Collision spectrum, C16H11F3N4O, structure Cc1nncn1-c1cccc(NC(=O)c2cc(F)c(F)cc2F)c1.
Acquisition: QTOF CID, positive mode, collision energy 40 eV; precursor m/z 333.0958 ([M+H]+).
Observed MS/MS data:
84.0559 (3)[C3H6N3+] 132.0451 (2) 147.0796 (4) 159.0054 (44)[C7H2F3O+] 173.0823 (5)[C9H9N4+] 174.0904 (33) 176.0823 (21) 201.0779 (7)[C10H9N4O+] 250.0478 (4)[C13H7F3NO+] 291.0748 (4)
333.0962 (100)[C16H12F3N4O+]
CCS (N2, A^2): 178.6
